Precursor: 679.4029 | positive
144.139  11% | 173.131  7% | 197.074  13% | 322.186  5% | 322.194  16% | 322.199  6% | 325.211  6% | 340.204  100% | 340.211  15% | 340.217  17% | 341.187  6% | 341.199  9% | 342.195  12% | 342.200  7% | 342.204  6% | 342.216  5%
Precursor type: [2M+H]+. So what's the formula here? C17H29N3O2S. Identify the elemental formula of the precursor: C34H59N6O4S2+. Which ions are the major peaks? 340.204 C17H30N3O2S+; 322.194 C17H28N3OS+; 197.074 C9H13N2OS+; 144.139 C8H18NO+. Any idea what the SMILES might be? CC(C)Cc1ncc(CNC(=O)N(C)CC2CCCCC2O)s1. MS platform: Bruker timsTOF Pro 2. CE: 40 eV. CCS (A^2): 265.2.
